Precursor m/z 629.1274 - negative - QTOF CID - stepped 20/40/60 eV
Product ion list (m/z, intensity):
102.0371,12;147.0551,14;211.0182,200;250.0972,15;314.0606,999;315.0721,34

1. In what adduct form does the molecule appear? [2M-H]-
2. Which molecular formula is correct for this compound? C15H13N3O3S
3. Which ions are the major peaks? 314.0606 C15H12N3O3S-; 211.0182 C8H7N2O3S-
4. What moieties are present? amide, nitrile, sulfonamide, benzene ring
5. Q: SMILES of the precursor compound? Cc1ccc(NC(=O)c2cccc(C#N)c2)cc1S(N)(=O)=O
